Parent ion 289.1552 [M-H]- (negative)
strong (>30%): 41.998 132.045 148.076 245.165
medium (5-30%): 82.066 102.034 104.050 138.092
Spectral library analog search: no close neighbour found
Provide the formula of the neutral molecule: C16H22N2O3
Fragment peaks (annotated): 245.165 C15H21N2O-, 132.045 C8H6NO-, 41.998 CNO-
Identify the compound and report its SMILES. O=C(CCC1CCCNC1)NCc1ccccc1C(=O)O
Instrument: Orbitrap ID-X
Which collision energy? NCE 60
